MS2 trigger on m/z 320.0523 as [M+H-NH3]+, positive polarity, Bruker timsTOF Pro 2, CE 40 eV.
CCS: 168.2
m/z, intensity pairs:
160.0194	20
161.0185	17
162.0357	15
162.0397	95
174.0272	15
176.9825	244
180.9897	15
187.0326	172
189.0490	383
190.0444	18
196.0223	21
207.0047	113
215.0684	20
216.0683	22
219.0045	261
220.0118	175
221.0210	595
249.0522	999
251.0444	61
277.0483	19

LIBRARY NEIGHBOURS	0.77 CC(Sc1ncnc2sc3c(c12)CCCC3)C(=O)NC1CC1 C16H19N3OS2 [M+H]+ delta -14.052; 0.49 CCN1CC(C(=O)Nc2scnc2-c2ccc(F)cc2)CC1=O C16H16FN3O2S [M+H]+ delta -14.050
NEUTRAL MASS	336.0715
CANDIDATE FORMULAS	C14H16N4O2S2 (+0.3 ppm), C15H22Cl2O2S (-0.5 ppm), C11H12ClF3N6O (+0.7 ppm), C10H12N10S2 (+8.3 ppm), C12H15F2N2O5P (+8.7 ppm); 110 CHNOPSFCl formulas within 10 ppm
FORMULA	C14H16N4O2S2
FRAGMENTS	249.0522 C12H13N2S2+; 221.0210 C10H9N2S2+; 219.0045 C10H7N2S2+; 207.0047 C9H7N2S2+; 189.0490 C10H9N2S+; 187.0326 C10H7N2S+
SMILES	c1nc(SC(C)C(=O)NC(N)=O)c2c3c(sc2n1)CCCC3
